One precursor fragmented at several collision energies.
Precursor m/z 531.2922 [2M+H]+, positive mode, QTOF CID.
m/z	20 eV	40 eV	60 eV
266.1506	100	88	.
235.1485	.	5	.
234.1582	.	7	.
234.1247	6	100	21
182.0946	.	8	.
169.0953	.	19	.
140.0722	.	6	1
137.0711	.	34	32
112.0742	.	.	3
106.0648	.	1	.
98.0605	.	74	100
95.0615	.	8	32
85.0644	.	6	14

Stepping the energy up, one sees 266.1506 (C13H20N3O3+) lose its lead to 98.0605 (C5H8NO+).
Formula: C13H19N3O3
Smiles: COC1(c2noc(CC3CCCC(=O)N3)n2)CCC1
